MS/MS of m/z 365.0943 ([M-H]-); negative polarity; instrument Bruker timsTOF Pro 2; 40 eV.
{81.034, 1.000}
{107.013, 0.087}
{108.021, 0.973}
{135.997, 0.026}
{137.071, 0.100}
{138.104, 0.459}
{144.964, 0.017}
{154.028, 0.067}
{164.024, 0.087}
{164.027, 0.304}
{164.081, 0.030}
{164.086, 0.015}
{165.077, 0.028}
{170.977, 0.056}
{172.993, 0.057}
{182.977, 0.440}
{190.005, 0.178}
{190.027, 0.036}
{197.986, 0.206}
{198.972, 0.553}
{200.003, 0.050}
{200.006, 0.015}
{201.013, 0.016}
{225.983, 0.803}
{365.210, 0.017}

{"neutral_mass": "366.1014", "formula": "C17H20Cl2N4O", "fragments": "225.983 C10H6Cl2NO-; 198.972 C9H5Cl2O-; 108.021 C4H2N3O-", "smiles": "CC(C)(C)n1cc(NC(=O)N2CCc3c(Cl)cc(Cl)cc3C2)cn1", "name": "N-(1-tert-butyl-1H-pyrazol-4-yl)-5,7-dichloro-1,2,3,4-tetrahydroisoquinoline-2-carboxamide"}
